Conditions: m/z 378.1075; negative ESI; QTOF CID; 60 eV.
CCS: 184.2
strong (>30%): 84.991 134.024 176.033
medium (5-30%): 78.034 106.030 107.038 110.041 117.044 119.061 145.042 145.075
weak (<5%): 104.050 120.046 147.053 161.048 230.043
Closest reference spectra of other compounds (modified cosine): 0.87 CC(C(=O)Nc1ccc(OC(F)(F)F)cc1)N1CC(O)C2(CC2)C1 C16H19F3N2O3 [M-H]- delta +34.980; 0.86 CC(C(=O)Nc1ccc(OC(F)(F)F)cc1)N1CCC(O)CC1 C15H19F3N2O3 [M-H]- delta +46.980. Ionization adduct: [M-H]-. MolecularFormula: C18H16F3N3O3. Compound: (2S)-1-(pyridine-2-carbonyl)-N-[4-(trifluoromethoxy)phenyl]pyrrolidine-2-carboxamide. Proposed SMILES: O=C(Nc1ccc(OC(F)(F)F)cc1)C1CCCN1C(=O)c1ccccn1.
